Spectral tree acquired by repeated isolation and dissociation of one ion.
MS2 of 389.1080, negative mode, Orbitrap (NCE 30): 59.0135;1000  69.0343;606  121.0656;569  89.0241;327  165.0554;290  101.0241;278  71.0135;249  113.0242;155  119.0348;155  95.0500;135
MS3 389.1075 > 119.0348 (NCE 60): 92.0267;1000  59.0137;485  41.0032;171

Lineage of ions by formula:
C16H21O11- -(C12H14O7)-> C4H7O4-
1. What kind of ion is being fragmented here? [M-H]-
2. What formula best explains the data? C16H22O11
3. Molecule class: Terpene glycosides
4. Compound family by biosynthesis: Terpenoids > Monoterpenoids > Secoiridoid monoterpenoids
5. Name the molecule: Secologanoside
6. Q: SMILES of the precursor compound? C=CC1C(OC2OC(CO)C(O)C(O)C2O)OC=C(C(=O)O)C1CC(=O)O
